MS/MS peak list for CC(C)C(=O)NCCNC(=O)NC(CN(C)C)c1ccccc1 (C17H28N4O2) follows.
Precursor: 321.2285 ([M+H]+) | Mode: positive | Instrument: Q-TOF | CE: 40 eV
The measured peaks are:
strong (>30%): 148.1127 [C10H14N+]
medium (5-30%): 114.0919 [C6H12NO+] 120.0811 [C8H10N+] 133.0891 [C9H11N+]
weak (<5%): 105.0702 [C8H9+] 191.1183 [C11H15N2O+]
